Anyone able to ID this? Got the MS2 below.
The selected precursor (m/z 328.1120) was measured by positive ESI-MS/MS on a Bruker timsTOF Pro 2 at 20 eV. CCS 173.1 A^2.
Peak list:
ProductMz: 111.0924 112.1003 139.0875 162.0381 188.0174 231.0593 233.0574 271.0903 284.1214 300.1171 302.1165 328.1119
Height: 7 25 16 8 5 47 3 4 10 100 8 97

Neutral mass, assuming [M+H]+: 328.1120 - 1.0073 = 327.1047 Da.
Formula: C17H17N3O2S, +1.8 ppm, RDBE 11 (one of 57 candidates at 10 ppm).
My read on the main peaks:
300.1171 C16H18N3OS+, loss of carbon monoxide (CO)
284.1214 C16H18N3S+, loss of CO2
271.0903 C15H15N2OS+, loss of C2H3NO
231.0593 C12H11N2OS+, loss of C5H7NO
188.0174 C10H6NOS+, loss of C7H12N2O
162.0381 C9H8NS+, loss of C8H10N2O2
139.0875 C7H11N2O+, loss of C10H7NOS
112.1003 C6H12N2+, loss of C11H6NO2S
111.0924 C6H11N2+, loss of C11H7NO2S
Q: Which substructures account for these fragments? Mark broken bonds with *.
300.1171 *CN(CCN(*)C1CC1)C(=O)c1nc(-c2ccccc2)cs1
188.0174 *C(=O)c1nc(-c2ccccc2)cs1
162.0381 *c1nc(-c2ccccc2)cs1
139.0875 *N1CCN(C2CC2)C(=O)C1
Formula C17H17N3O2S - structure O=C(c1nc(-c2ccccc2)cs1)N1CCN(C2CC2)C(=O)C1.
